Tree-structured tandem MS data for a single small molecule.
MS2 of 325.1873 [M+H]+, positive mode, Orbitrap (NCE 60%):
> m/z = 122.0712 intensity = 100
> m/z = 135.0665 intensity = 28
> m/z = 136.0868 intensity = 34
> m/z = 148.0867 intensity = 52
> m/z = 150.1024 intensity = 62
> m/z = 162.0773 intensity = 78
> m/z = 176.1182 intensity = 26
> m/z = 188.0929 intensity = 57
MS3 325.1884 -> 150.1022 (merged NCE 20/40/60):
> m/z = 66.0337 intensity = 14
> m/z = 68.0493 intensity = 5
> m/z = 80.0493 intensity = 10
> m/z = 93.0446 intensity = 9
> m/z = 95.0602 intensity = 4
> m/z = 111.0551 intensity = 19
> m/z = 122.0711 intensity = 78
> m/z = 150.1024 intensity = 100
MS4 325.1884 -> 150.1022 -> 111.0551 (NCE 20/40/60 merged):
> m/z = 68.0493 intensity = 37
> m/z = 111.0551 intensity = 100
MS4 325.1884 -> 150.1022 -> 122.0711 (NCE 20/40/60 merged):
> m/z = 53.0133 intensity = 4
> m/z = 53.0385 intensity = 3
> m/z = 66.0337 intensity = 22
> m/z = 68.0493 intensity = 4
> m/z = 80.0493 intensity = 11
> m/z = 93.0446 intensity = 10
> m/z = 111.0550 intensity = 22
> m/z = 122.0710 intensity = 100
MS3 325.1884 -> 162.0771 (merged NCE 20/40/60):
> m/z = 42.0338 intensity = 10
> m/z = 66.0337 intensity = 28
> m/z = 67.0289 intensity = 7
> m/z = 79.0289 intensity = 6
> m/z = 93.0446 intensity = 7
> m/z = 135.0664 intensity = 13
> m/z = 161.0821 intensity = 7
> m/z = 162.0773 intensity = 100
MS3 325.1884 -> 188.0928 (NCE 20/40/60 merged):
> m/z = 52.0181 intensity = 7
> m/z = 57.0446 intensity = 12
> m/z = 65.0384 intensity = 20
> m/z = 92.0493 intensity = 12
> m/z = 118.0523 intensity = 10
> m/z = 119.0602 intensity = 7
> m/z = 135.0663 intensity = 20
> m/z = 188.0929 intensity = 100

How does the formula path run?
C16H21N8+ -(C8H9N5)-> C8H12N3+ -(C2H4)-> C6H8N3+
C16H21N8+ -(C9H13N3)-> C7H8N5+
C16H21N8+ -(C7H11N3)-> C9H10N5+
Formula:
C16H20N8
Structure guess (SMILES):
Cc1ccnc(N2CCCN(c3ccc4nnc(C)n4n3)CC2)n1
